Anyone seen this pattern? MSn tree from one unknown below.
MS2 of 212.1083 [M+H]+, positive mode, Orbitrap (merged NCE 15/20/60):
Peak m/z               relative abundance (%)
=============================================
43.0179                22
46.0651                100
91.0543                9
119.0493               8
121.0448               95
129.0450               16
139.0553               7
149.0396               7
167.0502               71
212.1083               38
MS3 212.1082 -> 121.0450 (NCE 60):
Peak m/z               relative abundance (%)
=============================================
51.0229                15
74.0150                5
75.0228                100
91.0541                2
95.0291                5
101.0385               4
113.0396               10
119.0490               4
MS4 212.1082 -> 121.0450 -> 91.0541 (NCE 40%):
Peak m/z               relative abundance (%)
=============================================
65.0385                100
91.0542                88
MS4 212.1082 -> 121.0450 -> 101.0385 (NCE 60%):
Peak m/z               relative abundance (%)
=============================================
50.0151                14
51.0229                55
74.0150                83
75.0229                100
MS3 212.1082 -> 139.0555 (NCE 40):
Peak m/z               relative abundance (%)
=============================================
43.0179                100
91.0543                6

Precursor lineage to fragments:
C11H15FNO2+ -(C3H9NO2)-> C8H6F+ -(FH)-> C8H5+
C11H15FNO2+ -(C3H7NO)-> C8H8FO+
{"formula": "C11H14FNO2", "smiles": "CN(C)C(C)(C(=O)O)c1ccc(F)cc1", "name": "2-(dimethylamino)-2-(4-fluorophenyl)propanoic acid"}
